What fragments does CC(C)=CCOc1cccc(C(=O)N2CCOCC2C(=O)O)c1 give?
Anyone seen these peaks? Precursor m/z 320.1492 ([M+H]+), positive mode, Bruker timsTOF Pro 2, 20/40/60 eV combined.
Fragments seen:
65.0380 (3)
93.0334 (32)
121.0287 (100)
189.0916 (45)
320.1491 (2)
Ion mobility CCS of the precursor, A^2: 178.9
